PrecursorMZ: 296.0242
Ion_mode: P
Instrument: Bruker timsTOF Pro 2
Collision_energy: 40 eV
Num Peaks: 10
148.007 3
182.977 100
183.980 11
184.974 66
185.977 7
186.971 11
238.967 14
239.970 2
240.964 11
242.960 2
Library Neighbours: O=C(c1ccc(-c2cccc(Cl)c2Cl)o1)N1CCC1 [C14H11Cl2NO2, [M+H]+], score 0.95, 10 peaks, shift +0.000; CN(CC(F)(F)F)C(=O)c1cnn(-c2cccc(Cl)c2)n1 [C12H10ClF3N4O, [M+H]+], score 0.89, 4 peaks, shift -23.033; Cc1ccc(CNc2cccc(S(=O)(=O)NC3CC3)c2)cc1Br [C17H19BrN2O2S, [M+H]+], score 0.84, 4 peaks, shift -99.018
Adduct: [M+H]+
Candidate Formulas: C14H11Cl2NO2 (+0.8 ppm), C11H12Cl2FNO3 (-3.1 ppm), C7H7F2N5O4S (-6.0 ppm); 58 CHNOPSFCl formulas within 10 ppm
Formula: C14H11Cl2NO2
Fragments: 238.967 C11H5Cl2O2+; 182.977 C9H5Cl2+
Smiles: O=C(NC1CC1)c1ccc(-c2cc(Cl)ccc2Cl)o1
Name: N-cyclopropyl-5-(2,5-dichlorophenyl)furan-2-carboxamide
